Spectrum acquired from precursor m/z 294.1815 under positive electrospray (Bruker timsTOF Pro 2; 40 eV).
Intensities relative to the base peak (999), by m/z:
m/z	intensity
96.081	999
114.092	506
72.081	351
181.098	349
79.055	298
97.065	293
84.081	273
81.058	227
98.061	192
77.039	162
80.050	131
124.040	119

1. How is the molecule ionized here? [M+H]+
2. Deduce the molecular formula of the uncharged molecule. C15H23N3O3
3. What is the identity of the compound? rac-1-[(1-cyclopropyl-5-oxopyrrolidin-3-yl)methyl]-3-[(2R,3S)-2-ethenyloxolan-3-yl]urea
4. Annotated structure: C=CC1OCCC1NC(=O)NCC1CC(=O)N(C2CC2)C1
